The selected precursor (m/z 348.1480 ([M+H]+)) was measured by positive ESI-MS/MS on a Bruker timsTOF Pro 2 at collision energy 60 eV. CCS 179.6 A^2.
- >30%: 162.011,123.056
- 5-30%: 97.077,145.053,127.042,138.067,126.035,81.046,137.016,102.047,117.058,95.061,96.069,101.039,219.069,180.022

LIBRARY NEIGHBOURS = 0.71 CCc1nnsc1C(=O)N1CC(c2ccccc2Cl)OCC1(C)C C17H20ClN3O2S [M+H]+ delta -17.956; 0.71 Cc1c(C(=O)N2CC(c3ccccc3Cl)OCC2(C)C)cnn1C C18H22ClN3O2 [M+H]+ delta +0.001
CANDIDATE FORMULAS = C18H22ClN3O2 (+1.9 ppm), C16H18FN5O3 (+3.9 ppm), C24H17N3 (-4.4 ppm), C13H22ClF4N3O (+5.7 ppm), C13H24F3NO4S (+8.4 ppm); 66 CHNOPSFCl formulas within 10 ppm
FORMULA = C18H22ClN3O2
SMILES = Cc1cc(C(=O)N2CC(c3ccccc3Cl)OCC2(C)C)n(C)n1
NAME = 2-(2-chlorophenyl)-4-(1,3-dimethyl-1H-pyrazole-5-carbonyl)-5,5-dimethylmorpholine
